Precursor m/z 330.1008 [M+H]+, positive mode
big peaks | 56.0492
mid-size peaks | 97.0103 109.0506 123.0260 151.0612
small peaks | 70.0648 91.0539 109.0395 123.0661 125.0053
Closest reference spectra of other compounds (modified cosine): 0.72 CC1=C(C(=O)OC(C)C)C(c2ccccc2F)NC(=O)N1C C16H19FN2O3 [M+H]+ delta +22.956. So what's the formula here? C15H15N5O2S. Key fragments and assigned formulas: 151.0612 C6H7N4O+, 97.0103 C5H5S+, 56.0492 C3H6N+. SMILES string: Cc1cc(OC2CN(C(=O)Cc3ccsc3)C2)n2ncnc2n1. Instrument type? Orbitrap ID-X. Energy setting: NCE 60.
